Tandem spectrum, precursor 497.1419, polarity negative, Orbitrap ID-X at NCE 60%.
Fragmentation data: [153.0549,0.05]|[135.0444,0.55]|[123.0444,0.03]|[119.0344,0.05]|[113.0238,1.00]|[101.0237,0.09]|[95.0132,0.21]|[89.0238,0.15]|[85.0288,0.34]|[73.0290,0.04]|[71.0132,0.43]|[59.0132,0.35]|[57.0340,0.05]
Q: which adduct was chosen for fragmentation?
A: [M+Cl]-
Q: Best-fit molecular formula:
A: C20H30O12
Q: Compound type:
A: Organooxygen compounds
Q: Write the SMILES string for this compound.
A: c1cc(O)c(O)cc1CCOC1OC(CO)C(O)C(OC2OC(C)C(O)C(O)C2O)C1O
Q: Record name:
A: Verbasoside
Q: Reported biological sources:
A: Rehmannia glutinosa, Barleria strigosa, Phyla dulcis, Lippia alba, among others
